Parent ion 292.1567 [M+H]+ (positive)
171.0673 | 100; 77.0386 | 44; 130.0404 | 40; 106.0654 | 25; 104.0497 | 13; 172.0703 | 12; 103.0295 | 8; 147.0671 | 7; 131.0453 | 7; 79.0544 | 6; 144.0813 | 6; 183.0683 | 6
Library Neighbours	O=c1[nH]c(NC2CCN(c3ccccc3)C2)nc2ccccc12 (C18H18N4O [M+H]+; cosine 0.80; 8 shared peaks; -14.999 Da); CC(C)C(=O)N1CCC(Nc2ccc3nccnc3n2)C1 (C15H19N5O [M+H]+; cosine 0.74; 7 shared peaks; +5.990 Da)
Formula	C17H17N5
Smiles	c1ccc(N2CCC(Nc3ccc4nccnc4n3)C2)cc1
Instrument	Bruker timsTOF Pro 2
Collision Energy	60 eV
Ccs	164.3
